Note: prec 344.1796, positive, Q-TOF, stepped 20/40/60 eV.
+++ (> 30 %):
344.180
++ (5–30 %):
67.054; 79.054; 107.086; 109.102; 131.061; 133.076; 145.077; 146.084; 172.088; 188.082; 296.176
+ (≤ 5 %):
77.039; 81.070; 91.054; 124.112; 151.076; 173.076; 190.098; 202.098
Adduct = [M+H]+
Formula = C19H25N3OS
Fragments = 296.176 C18H22N3O+, 172.088 C10H10N3+, 146.084 C9H10N2+, 145.077 C9H9N2+, 133.076 C8H9N2+, 131.061 C8H7N2+, 79.054 C6H7+, 67.054 C5H7+
Name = N-[2-(cyclohex-1-en-1-yl)ethyl]-2-{2-[(methylsulfanyl)methyl]-1H-1,3-benzodiazol-1-yl}acetamide
Smiles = CSCc1nc2ccccc2n1CC(=O)NCCC1=CCCCC1
